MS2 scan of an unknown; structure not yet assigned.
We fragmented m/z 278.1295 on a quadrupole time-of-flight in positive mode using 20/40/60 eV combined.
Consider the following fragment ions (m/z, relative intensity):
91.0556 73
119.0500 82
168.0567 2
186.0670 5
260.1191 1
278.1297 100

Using [M+H]+, the arithmetic 278.1295 - 1.0073 gives 277.1222 Da for M.
19 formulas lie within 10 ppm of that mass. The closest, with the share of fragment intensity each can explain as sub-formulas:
C14H16FN3O2 -1.6 ppm, 100%
C17H15N3O +2.6 ppm, 100%
C15H20NO2P -3.4 ppm, 100%
C7H13F2N9O +4.0 ppm, 100%
Tie-break: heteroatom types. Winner C17H15N3O (+2.6 ppm, RDBE 12); runner-up C14H16FN3O2 needs more element kinds.
Product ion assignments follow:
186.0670 C10H8N3O+, loss of C7H8
119.0500 C8H7O+, loss of C9H9N3
91.0556 C7H7+, loss of C10H9N3O
Identity: 2-methyl-N-(3-phenyl-1H-pyrazol-4-yl)benzamide, C17H15N3O, structure c1cccc(C)c1C(=O)Nc1c[nH]nc1-c1ccccc1.
